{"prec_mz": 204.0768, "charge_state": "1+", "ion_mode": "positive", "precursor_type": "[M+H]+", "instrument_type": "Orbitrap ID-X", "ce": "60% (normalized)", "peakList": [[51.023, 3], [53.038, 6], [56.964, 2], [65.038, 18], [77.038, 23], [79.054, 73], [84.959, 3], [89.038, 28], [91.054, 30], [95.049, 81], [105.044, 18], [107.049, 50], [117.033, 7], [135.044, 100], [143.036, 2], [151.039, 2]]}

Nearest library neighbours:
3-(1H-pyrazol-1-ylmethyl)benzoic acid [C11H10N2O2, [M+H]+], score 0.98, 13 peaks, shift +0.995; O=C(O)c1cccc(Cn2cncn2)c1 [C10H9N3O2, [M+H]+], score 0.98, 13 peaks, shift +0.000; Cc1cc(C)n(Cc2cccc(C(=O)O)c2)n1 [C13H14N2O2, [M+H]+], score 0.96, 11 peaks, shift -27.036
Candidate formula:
C10H9N3O2
What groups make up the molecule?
carboxylic acid, benzene ring
Top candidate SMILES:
c1ccc(Cn2ccnn2)cc1C(=O)O
